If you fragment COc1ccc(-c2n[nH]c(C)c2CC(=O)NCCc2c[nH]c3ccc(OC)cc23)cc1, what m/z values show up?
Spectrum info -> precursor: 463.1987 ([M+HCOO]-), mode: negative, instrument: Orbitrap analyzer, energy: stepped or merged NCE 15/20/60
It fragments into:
```
41.9980 14
44.9976 14
118.0291 3
144.0444 40
145.0522 12
157.0522 6
171.0552 5
174.0786 3
185.0706 5
186.0785 21
187.0863 9
200.0815 2
214.0971 11
230.0919 6
256.1074 2
417.1915 100
```
